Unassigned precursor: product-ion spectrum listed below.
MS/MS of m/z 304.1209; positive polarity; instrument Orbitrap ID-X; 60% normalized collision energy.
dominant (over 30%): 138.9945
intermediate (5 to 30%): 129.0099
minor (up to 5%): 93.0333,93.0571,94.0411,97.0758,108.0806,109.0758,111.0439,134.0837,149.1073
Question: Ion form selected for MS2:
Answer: [M+H]+
Question: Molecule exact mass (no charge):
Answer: 303.1138
Question: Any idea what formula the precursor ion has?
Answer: C16H19ClN3O+
Question: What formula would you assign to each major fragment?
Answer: 138.9945 C7H4ClO+
Question: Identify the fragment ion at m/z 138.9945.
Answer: C7H4ClO+
Question: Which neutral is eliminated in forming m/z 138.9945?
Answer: C9H15N3
Question: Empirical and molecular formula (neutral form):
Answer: C16H18ClN3O
Question: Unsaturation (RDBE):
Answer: 9
Question: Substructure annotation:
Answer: amide; benzene ring; pyrrolidine; pyrazole; aryl chloride
Question: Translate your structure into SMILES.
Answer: Cc1n[nH]c(C)c1C1CCCN1C(=O)c1ccccc1Cl
